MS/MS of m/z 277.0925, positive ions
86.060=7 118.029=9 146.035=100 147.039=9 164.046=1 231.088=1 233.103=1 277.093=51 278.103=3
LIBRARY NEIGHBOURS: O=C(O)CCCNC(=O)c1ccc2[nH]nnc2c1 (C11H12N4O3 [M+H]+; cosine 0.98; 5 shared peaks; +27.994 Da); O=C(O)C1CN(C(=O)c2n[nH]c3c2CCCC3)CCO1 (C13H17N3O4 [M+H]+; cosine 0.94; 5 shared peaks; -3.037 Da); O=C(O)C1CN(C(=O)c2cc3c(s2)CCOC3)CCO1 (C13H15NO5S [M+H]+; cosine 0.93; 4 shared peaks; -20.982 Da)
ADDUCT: [M+H]+
CANDIDATE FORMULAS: C9H16ClF3N2O2 (-0.1 ppm), C10H14F2N4OS (-1.5 ppm), C14H19Cl2F (+1.6 ppm), C12H12N4O4 (-2.3 ppm), C11H20Cl2F2O (-2.5 ppm); 33 CHNOPSFCl formulas within 10 ppm
FORMULA: C12H12N4O4
FRAGMENTS: 146.035 C7H4N3O+, 86.060 C4H8NO+
SMILES: O=C(O)C1COCCN1C(=O)c1ccc2[nH]nnc2c1
NAME: 4-(1H-1,2,3-benzotriazole-5-carbonyl)morpholine-3-carboxylic acid
INSTRUMENT: Bruker timsTOF Pro 2
COLLISION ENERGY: 20 eV
CCS: 167.4
